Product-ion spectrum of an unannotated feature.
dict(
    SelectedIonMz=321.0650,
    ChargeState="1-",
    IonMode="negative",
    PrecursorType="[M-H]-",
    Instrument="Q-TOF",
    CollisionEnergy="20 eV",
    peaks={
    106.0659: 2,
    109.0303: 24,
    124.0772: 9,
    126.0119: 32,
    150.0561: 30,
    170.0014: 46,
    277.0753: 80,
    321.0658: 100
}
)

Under [M-H]-, neutral M equals 321.0650 + 1.0073 = 322.0723 Da.
We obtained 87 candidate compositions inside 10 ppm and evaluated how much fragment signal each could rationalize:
C10H12F2N4O6 -0.7 ppm, 100%
C15H15ClN2O4 +0.8 ppm, 100%
C14H15N2O5P +1.3 ppm, 100%
C13H11FN4O5 +2.9 ppm, 100%
C10H16Cl2N6O2 +3.4 ppm, 100%
While C15H15ClN2O4 and C10H12F2N4O6 explain an equal share of the peaks, the assignment goes to C15H15ClN2O4 (+0.8 ppm, RDBE 9).
Identify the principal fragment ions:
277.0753 C14H14ClN2O2-, loss of carbon dioxide (CO2)
170.0014 C7H5ClNO2-, loss of C8H9NO2
150.0561 C8H8NO2-, loss of C7H6ClNO2
126.0119 C6H5ClN-, loss of C9H9NO4
124.0772 C7H10NO-, loss of C8H4ClNO3
The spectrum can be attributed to 4-chloro-2-[3-(3,5-dimethyl-1,2-oxazol-4-yl)propanamido]benzoic acid, C15H15ClN2O4, Cc1noc(C)c1CCC(=O)Nc1cc(Cl)ccc1C(=O)O.
